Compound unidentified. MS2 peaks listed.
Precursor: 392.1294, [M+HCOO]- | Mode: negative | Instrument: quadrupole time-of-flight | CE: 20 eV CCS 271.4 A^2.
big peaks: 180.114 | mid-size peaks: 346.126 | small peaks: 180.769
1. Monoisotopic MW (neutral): 347.1304
2. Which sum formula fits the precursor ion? C18H22N3O5S-
3. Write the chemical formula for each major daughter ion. 346.126 C17H20N3O3S-; 180.114 C9H14N3O-
4. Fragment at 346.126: C17H20N3O3S-
5. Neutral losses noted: CH2O2 (formic acid from the adduct) to 346.126
6. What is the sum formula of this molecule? C17H21N3O3S
7. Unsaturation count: 9
8. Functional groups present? amide, sulfone, benzene ring, pyrazole
9. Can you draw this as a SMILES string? Cc1n[nH]c(C)c1CCC(=O)N(C)C1CS(=O)(=O)c2ccccc21
